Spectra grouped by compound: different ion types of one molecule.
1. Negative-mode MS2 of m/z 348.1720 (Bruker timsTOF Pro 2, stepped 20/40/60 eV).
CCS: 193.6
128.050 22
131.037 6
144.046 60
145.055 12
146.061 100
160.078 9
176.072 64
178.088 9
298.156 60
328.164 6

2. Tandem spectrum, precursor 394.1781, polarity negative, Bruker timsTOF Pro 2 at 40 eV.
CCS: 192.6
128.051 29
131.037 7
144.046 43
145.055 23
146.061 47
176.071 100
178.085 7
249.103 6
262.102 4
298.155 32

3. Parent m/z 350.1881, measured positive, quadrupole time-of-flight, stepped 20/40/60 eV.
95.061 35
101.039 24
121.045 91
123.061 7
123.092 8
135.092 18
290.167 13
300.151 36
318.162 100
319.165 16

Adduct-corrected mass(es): 349.1793 from 348.1720 as [M-H]-; 349.1799 from 394.1781 as [M+HCOO]-; 349.1808 from 350.1881 as [M+H]+.
formula	C18H24FN3O3
fragments	from the [M+H]+ precursor, 318.162 C17H21FN3O2+; 300.151 C17H19FN3O+; 135.092 C8H11N2+; 121.045 C8H6F+; 95.061 C5H7N2+
smiles	c1(C(C)(OC)C(=O)NCC(CO)Cc2cnn(C)c2)ccccc1F
